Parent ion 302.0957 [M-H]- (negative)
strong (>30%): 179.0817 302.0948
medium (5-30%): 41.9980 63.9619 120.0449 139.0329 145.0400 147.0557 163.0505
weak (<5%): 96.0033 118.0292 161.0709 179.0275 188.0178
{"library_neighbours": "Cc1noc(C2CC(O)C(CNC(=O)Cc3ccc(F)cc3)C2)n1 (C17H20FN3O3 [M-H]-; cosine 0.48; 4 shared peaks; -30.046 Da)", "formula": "C15H17N3O2S", "rdbe": "9", "groups": "amide, methoxy, aniline nitrogen, benzene ring, thiophene", "smiles": "COc1ccccc1NCC(=O)NN=Cc1sccc1C", "name": "2-(2-methoxyanilino)-N'-[(3-methylthien-2-yl)methylene]acetohydrazide", "instrument": "Orbitrap ID-X", "collision_energy": "NCE 20/30/60 merged"}
